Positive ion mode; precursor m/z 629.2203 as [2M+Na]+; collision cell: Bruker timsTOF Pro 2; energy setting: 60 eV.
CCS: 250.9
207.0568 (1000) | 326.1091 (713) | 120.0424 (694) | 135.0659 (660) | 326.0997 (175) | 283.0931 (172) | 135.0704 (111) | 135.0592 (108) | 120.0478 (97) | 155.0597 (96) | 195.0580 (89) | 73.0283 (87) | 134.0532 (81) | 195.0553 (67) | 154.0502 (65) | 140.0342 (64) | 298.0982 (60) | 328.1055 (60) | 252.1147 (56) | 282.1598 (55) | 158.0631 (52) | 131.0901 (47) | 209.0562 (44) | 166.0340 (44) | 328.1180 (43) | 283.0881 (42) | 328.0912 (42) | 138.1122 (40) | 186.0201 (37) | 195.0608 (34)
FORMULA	C14H17N5OS
FRAGMENTS	158.0631 C7H12NOS+, 120.0478 C4H10NOS+, 120.0424 C5H7NNaO+
SMILES	C=CCNC(=O)C(C)SCc1nnnn1-c1ccccc1
